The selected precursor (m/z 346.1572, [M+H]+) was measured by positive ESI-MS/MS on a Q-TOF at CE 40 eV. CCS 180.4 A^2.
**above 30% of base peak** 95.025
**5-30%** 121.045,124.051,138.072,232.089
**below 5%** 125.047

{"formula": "C18H20FN3O3", "smiles": "c1cc(C(=O)NCC(C(=O)O)c2ccc(F)cc2)n(C2CCCC2)n1"}
